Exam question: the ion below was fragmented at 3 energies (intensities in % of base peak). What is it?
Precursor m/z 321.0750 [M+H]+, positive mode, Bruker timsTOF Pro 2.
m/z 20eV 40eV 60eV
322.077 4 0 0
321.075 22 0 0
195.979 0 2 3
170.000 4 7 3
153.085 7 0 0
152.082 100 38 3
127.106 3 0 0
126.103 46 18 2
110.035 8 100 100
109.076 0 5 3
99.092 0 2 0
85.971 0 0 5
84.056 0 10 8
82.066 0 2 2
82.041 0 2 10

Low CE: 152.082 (C7H10N3O+) most intense. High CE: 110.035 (C4H4N3O+) most intense.
Write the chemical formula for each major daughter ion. 152.082 C7H10N3O+; 126.103 C6H12N3+; 110.035 C4H4N3O+; 84.056 C3H6N3+
Which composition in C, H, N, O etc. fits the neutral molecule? C10H11F3N6OS
Connectivity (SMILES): CCCn1cc(NC(=O)Nc2nnc(C(F)(F)F)s2)cn1
